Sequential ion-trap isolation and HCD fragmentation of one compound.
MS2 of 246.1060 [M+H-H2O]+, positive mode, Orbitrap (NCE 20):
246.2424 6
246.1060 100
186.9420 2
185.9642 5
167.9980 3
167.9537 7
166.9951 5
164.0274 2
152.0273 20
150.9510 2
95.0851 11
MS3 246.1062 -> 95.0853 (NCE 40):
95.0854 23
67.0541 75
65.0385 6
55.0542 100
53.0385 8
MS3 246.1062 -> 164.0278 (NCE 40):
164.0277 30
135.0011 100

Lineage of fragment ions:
C13H16N3S+ -(C6H5N3S)-> C7H11+
C13H16N3S+ -(C6H10)-> C7H6N3S+
1. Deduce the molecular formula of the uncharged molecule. C13H17N3OS
2. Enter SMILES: OC1(CNc2ncnc3sccc23)CCCCC1
